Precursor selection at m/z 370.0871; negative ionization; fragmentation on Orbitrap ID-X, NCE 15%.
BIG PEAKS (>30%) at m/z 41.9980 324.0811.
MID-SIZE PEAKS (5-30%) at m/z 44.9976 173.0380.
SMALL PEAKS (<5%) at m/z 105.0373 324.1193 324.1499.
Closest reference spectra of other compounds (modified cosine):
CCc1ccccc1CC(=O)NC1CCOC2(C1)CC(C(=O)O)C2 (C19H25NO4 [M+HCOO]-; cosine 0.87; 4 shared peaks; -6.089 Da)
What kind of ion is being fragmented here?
[M+HCOO]-
Neutral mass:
325.0896
Formula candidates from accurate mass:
C11H14F3N3O5 (+1.1 ppm), C14H16FN3O3S (-2.3 ppm), C16H17ClFNO3 (+2.5 ppm); 32 CHNOPSFCl formulas within 5 ppm
Which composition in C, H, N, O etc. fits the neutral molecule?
C14H16FN3O3S
Propose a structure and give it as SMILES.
CCOCCSc1nnc(CNC(=O)c2ccc(F)cc2)o1
